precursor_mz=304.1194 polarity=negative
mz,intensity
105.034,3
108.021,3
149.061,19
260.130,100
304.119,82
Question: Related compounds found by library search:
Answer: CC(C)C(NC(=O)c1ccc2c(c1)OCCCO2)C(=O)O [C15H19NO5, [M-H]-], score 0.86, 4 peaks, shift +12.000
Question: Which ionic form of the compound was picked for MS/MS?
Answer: [M-H]-
Question: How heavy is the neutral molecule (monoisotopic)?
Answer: 305.1263
Question: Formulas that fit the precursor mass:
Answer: C16H19NO5 (+1.2 ppm), C7H18F3N7OS (+6.9 ppm), C11H23Cl2F2N3 (+9.7 ppm); 31 CHNOPSFCl formulas within 10 ppm
Question: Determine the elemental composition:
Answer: C16H19NO5
Question: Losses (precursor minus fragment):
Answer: CO2 (carbon dioxide) to 260.130
Question: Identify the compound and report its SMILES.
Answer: O=C(O)C1CCCN(C(=O)c2ccc3c(c2)OCCCO3)C1
Question: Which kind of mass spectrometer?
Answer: Bruker timsTOF Pro 2
Question: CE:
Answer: 20/40/60 eV combined
Question: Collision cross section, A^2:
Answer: 173.4
